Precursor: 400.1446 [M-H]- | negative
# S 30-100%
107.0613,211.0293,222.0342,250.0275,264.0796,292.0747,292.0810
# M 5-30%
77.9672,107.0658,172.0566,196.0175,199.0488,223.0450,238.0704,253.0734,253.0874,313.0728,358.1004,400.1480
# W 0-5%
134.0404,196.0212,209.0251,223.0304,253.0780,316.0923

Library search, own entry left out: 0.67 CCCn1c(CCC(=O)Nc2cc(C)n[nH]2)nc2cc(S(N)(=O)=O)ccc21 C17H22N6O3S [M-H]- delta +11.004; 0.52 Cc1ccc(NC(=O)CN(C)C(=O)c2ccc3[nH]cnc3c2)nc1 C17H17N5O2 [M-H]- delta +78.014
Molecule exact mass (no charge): 401.1522
Candidate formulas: C19H23N5O3S (-0.7 ppm), C14H24ClN9OS (+1.4 ppm), C16H33Cl2N3S2 (+6.4 ppm), C15H23N5O8 (-6.9 ppm), C22H19N5O3 (+7.7 ppm); 121 CHNOPSFCl formulas within 10 ppm
From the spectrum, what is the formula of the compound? C19H23N5O3S
Structure, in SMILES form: Cc1ccc(NC(=O)CCc2nc3cc(S(N)(=O)=O)ccc3n2CCC)nc1
Q: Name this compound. N-(5-methylpyridin-2-yl)-3-(1-propyl-5-sulfamoyl-1H-1,3-benzodiazol-2-yl)propanamide
Instrument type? Bruker timsTOF Pro 2
CE: 40 eV
CCS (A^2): 202.4
